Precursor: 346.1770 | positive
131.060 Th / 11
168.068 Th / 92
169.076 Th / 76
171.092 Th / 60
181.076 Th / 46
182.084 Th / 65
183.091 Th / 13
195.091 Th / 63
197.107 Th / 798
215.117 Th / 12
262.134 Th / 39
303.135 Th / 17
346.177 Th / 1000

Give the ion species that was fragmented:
[M+H]+
Neutral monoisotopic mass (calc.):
345.1702
Formula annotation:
C19H19N7
What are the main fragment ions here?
197.107 C13H13N2+; 169.076 C11H9N2+; 168.068 C11H8N2+
Give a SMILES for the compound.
Cc1cc(N2CCC(c3ccc4cccnc4n3)CC2)n2ncnc2n1
Instrument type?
Orbitrap ID-X
Collision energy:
stepped or merged NCE 20/45/60
